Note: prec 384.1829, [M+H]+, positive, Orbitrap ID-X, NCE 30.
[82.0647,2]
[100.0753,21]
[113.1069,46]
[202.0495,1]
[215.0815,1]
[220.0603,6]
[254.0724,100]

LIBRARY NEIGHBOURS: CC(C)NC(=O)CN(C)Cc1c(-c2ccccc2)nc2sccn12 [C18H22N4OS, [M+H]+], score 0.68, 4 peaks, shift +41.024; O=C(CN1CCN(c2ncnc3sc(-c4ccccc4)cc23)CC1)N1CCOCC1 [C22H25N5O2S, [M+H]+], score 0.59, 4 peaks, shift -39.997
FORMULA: C20H22FN5O2
FRAGMENTS: 254.0724 C14H9FN3O+, 113.1069 C6H13N2+, 100.0753 C5H10NO+
SMILES: CNC(=O)CCCN(C)C(=O)c1cnn(-c2ccccc2F)c1-n1cccc1
